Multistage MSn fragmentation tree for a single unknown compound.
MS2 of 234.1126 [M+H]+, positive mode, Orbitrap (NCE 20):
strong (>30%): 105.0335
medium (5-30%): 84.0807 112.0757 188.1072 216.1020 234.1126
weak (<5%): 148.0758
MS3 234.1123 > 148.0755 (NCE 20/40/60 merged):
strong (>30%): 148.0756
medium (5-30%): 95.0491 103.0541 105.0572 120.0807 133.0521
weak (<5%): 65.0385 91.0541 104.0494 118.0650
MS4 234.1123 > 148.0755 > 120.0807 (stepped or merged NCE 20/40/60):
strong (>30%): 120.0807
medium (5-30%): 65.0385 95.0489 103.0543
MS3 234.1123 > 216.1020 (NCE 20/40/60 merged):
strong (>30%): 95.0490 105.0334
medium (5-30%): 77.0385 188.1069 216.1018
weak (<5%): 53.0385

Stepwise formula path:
C13H16NO3+ -(C4H6O2)-> C9H10NO+ -(CO)-> C8H10N+
C13H16NO3+ -(H2O)-> C13H14NO2+
Formula	C13H15NO3
Smiles	O=C(O)C1CCCN(C(=O)c2ccccc2)C1
Name	1-Benzoylpiperidine-3-carboxylic acid
